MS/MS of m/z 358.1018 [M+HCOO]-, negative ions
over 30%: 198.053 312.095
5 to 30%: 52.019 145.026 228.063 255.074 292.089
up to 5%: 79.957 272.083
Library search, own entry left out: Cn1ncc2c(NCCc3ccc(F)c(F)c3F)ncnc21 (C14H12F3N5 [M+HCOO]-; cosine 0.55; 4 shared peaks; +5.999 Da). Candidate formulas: C14H14F3N3O2 (-0.7 ppm), C16H18ClF2NO (-2.9 ppm), C11H24ClN3OS2 (-4.3 ppm), C11H15N5O6 (+4.4 ppm); 25 CHNOPSFCl formulas within 5 ppm. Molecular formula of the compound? C14H14F3N3O2. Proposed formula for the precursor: C15H15F3N3O4-. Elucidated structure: Cn1c(NCc2cccc(C(F)(F)F)c2)cc(=O)n(C)c1=O. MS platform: Orbitrap ID-X. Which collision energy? 45% (normalized).
